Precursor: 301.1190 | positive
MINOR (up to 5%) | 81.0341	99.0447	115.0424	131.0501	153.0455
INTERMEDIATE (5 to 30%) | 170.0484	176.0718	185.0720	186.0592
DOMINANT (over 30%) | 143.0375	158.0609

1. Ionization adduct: [M+H]+
2. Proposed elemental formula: C16H16N2O4
3. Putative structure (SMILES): COc1nc(C(=O)NCC2(C(=O)O)CC2)cc2ccccc12
4. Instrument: Bruker timsTOF Pro 2
5. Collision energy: 40 eV
6. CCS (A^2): 169.7
